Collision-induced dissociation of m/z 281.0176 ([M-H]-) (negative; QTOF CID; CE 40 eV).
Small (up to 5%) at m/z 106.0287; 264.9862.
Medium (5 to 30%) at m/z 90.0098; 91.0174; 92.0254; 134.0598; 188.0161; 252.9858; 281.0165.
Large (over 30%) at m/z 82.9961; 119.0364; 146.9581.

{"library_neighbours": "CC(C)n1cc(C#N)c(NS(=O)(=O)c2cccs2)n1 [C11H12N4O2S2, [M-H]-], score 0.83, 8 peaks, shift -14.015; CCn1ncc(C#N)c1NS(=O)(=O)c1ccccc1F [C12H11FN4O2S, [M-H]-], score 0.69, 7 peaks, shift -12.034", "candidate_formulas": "C10H10N4O2S2 (+1.3 ppm), C15H4F2N2O2 (+2.8 ppm), C10H4F6N2O (+7.4 ppm); 57 CHNOPSFCl formulas within 10 ppm", "formula": "C10H10N4O2S2", "fragments": "146.9581 C4H3O2S2-; 119.0364 C5H3N4-; 92.0254 C4H2N3-; 90.0098 C4N3-; 82.9961 C4H3S-", "smiles": "c1csc(S(=O)(=O)Nc2c(C#N)cnn2CC)c1"}
